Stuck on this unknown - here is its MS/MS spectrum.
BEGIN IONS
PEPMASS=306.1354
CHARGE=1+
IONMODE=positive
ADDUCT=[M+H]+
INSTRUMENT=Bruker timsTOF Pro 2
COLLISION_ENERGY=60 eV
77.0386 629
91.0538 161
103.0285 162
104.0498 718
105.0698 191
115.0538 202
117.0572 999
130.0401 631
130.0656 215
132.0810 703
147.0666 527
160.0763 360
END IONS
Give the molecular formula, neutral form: C17H15N5O. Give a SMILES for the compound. c1cnc2ccc(NC3CC(=O)N(c4ccccc4)C3)nc2n1.
